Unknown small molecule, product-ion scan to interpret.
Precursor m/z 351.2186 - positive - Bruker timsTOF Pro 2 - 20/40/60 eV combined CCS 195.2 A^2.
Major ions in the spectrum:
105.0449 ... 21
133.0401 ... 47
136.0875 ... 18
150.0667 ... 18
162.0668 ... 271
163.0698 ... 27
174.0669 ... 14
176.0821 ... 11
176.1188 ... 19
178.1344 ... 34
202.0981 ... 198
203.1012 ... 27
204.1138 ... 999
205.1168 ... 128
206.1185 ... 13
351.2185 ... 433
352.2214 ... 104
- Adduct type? [M+H]+
- Predicted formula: C21H26N4O
- Write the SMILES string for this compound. Cc1nc(N2CCCC2)ccc1NC(=O)NC1(C)Cc2ccccc2C1
